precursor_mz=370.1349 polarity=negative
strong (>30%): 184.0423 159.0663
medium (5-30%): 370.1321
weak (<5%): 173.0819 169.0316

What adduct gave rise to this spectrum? [M-H]-
What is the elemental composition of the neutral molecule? C18H21N5O2S
Which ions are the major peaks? 184.0423 C6H8N4OS-
Inferred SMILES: Cc1ccc(C)c(S(=O)(=O)NCCNc2ccc(-n3cccc3)nn2)c1
Instrument: Orbitrap ID-X
Which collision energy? 30% (normalized)
